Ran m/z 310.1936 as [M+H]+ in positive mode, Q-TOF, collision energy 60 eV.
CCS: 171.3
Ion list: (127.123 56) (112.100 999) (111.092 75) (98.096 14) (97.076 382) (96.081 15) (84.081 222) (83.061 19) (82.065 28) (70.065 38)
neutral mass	309.1853
precursor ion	C16H25FN3O2+
formula	C16H24FN3O2
rdbe	6
groups	amide, tertiary amine, benzene ring, piperazine, aryl fluoride
smiles	CC1CN(C)CCN1CC(=O)NCCOc1cccc(F)c1
